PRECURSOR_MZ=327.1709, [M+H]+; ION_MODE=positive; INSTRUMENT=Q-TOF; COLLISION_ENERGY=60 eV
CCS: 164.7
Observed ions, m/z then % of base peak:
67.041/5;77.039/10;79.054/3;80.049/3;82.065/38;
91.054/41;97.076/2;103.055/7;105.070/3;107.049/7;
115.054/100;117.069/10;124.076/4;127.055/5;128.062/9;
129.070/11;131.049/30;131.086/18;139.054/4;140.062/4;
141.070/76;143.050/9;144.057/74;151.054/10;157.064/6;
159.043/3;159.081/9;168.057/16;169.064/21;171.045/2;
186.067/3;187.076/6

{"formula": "C19H22N2O3", "smiles": "Cc1noc(C)c1CCNC(=O)C1CC12CCOc1ccccc12"}
